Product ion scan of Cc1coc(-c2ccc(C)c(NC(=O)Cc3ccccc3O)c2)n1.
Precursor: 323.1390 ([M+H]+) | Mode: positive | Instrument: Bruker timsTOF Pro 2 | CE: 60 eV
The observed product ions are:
77.039 ... 100; 79.055 ... 54; 106.066 ... 13; 107.050 ... 95; 118.061 ... 13; 120.081 ... 37; 133.077 ... 26; 145.077 ... 24; 146.084 ... 20; 159.092 ... 14; 174.080 ... 13; 189.102 ... 15
